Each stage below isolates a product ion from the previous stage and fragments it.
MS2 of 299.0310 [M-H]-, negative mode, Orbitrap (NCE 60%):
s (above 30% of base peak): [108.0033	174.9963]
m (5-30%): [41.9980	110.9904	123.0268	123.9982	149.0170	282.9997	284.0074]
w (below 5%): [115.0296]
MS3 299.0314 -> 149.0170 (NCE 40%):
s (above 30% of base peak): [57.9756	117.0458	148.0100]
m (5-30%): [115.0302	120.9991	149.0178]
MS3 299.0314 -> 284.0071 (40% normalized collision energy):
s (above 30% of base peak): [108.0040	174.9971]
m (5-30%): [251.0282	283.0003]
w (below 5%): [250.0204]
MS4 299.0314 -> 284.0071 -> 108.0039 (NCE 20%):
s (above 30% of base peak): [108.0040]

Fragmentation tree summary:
C15H11N2OS2- -(C8H6OS)-> C7H5N2S-
C15H11N2OS2- -(CH3)-> C14H8N2OS2- -(C8H4N2OS)-> C6H4S-
Q: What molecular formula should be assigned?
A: C15H12N2OS2
Q: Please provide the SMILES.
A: CSc1cccc(C(=O)Nc2ccc3scnc3c2)c1
